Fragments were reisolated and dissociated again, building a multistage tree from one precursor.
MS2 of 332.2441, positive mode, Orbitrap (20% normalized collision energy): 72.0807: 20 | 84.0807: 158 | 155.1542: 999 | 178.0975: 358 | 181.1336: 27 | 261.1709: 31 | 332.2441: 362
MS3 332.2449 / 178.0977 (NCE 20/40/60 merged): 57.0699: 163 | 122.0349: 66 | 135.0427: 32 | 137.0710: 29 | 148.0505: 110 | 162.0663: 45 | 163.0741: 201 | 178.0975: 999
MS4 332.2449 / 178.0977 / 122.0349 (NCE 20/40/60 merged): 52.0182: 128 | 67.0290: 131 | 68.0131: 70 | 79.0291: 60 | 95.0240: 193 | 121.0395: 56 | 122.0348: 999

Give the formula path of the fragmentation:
C18H30N5O+, minus C9H18N2 gives C9H12N3O+, minus C4H8 gives C5H4N3O+
{"adduct": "[M+H]+", "formula": "C18H29N5O", "smiles": "CC(C)(C)c1ncc(NC(=O)N2CCCC(N3CCCC3)C2)cn1"}
